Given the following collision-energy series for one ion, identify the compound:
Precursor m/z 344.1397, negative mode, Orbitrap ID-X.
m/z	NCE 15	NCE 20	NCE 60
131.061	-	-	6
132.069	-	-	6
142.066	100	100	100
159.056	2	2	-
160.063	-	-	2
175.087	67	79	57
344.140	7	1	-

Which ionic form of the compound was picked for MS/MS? [M-H]-. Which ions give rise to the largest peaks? 142.066 C10H8N-. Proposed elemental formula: C21H19N3O2. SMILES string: CC(=O)N1CCc2cc(NC(=O)Nc3cccc4ccccc34)ccc21.
